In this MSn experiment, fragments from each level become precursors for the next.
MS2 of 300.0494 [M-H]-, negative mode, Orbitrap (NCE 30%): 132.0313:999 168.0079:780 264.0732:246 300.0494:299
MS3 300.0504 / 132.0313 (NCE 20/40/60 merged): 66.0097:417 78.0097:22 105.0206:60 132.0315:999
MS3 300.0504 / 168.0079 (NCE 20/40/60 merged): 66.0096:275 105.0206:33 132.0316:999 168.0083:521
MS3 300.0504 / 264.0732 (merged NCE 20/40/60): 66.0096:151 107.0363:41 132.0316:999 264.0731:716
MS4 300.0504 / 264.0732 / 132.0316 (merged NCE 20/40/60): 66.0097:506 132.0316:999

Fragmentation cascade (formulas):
C10H11ClN5O4-, minus C5H9ClO4 gives C5H2N5-
C10H11ClN5O4-, minus C5H8O4 gives C5H3ClN5-
C10H11ClN5O4-, minus ClH gives C10H10N5O4-, minus C5H8O4 gives C5H2N5-
Anyone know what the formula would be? C10H12ClN5O4. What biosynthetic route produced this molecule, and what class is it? Carbohydrates; Nucleosides. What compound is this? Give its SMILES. Clc1nc(N)c2ncn(C3OC(CO)C(O)C3O)c2n1. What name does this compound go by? 2-Chloroadenosine.
